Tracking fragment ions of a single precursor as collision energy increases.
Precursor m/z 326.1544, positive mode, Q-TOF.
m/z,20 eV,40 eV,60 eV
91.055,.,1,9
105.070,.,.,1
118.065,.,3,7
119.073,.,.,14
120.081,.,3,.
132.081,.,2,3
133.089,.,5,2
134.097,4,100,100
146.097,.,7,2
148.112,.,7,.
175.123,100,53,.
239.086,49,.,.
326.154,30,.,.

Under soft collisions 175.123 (C11H15N2+) leads; under hard collisions 134.097 (C9H12N+) leads.
- By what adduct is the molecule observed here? [M+H]+
- Key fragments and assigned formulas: 239.086 C11H15N2O2S+, 175.123 C11H15N2+, 134.097 C9H12N+, 119.073 C8H9N+
- Candidate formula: C15H23N3O3S
- SMILES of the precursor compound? Cc1cccc(N2CCN(S(=O)(=O)N3CCOCC3)CC2)c1
